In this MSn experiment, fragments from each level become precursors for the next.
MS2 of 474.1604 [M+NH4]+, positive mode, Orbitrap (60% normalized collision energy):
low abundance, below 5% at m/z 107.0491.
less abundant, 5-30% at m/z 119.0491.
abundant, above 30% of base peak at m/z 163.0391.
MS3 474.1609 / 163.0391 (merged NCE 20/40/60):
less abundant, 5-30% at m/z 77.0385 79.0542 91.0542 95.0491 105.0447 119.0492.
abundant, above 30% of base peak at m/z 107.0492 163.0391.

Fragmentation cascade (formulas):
C20H28NO12+, minus C11H21NO9 gives C9H7O3+
{"formula": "C20H24O12", "class": "Coumarins and derivatives / Coumarin glycosides", "np_class": "Shikimates and Phenylpropanoids; Coumarins; Simple coumarins", "smiles": "O=c1ccc2ccc(OC3OC(COC4OCC(O)C(O)C4O)C(O)C(O)C3O)cc2o1", "reported_from": "Stellera chamaejasme"}
